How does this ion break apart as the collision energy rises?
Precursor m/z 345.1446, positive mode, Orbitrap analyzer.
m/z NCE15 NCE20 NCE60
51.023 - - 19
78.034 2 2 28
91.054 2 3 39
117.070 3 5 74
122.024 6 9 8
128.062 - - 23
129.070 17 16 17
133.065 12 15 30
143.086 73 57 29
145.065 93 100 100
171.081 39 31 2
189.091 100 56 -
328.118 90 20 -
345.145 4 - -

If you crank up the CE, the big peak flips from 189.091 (C12H13O2+) to 145.065 (C10H9O+).
What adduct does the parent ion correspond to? [M+NH4]+. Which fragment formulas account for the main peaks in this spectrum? 328.118 C18H18NO5+, 189.091 C12H13O2+, 171.081 C12H11O+, 145.065 C10H9O+, 143.086 C11H11+, 133.065 C9H9O+, 129.070 C10H9+, 128.062 C10H8+. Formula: C18H17NO5. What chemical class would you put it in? Benzene and substituted derivatives / Nitrobenzenes. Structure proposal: C1(Cc2ccccc2)CC(COc2ccccc2[N+](=O)[O-])OC1=O. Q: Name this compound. 3BDO.
